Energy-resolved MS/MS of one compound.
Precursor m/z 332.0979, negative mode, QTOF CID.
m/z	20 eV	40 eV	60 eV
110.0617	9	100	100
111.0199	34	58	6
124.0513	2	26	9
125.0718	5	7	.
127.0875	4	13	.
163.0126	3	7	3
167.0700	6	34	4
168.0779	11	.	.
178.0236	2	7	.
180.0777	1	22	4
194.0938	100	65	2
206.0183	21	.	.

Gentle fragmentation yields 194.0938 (C9H12N3O2-) as the main ion, while stronger fragmentation makes 110.0617 (C6H8NO-) the main ion.
adduct: [M-H]-
fragments: 206.0183 C6H3F3N3O2-, 194.0938 C9H12N3O2-, 180.0777 C8H10N3O2-, 168.0779 C7H10N3O2-, 127.0875 C6H11N2O-, 124.0513 C5H6N3O-, 111.0199 C4H3N2O2-, 110.0617 C6H8NO-
formula: C12H14F3N5O3
smiles: CC(C)c1cc(NC(=O)NC(C)c2nc(C(F)(F)F)no2)no1
name: 3-[5-(propan-2-yl)-1,2-oxazol-3-yl]-1-{1-[3-(trifluoromethyl)-1,2,4-oxadiazol-5-yl]ethyl}urea
